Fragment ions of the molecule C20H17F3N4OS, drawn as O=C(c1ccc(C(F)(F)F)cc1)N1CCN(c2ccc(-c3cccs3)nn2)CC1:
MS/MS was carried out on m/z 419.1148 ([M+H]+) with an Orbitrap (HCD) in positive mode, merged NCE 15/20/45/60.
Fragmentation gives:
Masse 419.1144 Int. 100
Masse 173.0207 Int. 99
Masse 145.0256 Int. 10
Masse 204.0590 Int. 6
Masse 216.0630 Int. 4
Masse 163.0338 Int. 4
Masse 242.0790 Int. 3
Masse 202.0432 Int. 2
